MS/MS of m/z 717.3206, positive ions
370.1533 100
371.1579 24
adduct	[2M+Na]+
formula	C18H22FN3O3
instrument	Bruker timsTOF Pro 2
collision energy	60 eV
ccs	245.6
